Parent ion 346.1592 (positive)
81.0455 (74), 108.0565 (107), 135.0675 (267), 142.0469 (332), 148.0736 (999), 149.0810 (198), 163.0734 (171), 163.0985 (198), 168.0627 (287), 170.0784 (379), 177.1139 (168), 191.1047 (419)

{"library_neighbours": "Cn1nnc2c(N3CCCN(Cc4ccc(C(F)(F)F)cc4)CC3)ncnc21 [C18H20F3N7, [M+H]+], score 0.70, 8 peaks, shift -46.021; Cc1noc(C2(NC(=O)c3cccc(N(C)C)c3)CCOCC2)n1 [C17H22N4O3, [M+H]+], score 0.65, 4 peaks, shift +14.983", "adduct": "[M+H]+", "formula": "C16H17F2N7", "precursor_ion": "C16H18F2N7+", "fragments": "191.1047 C8H11N6+, 170.0784 C9H10F2N+, 168.0627 C9H8F2N+, 163.0734 C6H7N6+, 142.0469 C7H6F2N+", "groups": "aniline nitrogen, benzene ring, pyrimidine, aryl fluoride", "smiles": "Cn1nnc2c(N3CCCN(c4ccc(F)c(F)c4)CC3)ncnc21", "instrument": "Bruker timsTOF Pro 2", "collision_energy": "40 eV", "ccs": "168.0"}
